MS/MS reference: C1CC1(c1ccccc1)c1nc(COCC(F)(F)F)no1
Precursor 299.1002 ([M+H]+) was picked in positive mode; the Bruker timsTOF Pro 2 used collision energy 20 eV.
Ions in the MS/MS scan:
113.021 = 0.08 = C3H4F3O+
115.055 = 0.04 = C9H7+
117.070 = 1.00 = C9H9+
145.065 = 0.07
299.101 = 0.47 = C14H14F3N2O2+
Collision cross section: 158.1
